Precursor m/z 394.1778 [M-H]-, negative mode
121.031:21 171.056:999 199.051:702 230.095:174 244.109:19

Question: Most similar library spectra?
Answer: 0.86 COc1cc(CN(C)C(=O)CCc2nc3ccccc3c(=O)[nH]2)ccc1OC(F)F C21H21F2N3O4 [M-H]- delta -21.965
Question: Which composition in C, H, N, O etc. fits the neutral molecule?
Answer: C22H25N3O4
Question: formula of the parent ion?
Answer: C22H24N3O4-
Question: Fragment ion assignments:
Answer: 230.095 C12H12N3O2-, 199.051 C11H7N2O2-, 171.056 C10H7N2O-
Question: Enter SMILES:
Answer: COc1ccc(CCN(C)C(=O)CCc2nc3ccccc3c(=O)[nH]2)cc1OC
Question: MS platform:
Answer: Bruker timsTOF Pro 2
Question: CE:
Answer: 40 eV
Question: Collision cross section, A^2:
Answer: 196.4
